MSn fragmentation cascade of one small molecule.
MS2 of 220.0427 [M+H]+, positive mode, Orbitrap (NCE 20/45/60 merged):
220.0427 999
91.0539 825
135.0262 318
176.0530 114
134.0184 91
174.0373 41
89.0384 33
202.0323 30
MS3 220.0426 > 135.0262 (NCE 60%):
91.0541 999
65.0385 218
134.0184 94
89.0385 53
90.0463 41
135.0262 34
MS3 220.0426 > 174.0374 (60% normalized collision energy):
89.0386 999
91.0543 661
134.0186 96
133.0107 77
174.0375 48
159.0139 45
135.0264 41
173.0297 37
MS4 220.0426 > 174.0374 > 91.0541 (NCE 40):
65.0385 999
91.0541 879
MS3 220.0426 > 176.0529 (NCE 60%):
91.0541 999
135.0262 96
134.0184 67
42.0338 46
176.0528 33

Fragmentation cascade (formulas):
C11H10NO2S+ -(CH2O2)-> C10H8NS+
C11H10NO2S+ -(CO2)-> C10H10NS+
{"formula": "C11H9NO2S", "smiles": "Cc1nc(-c2ccc(C(=O)O)cc2)cs1"}
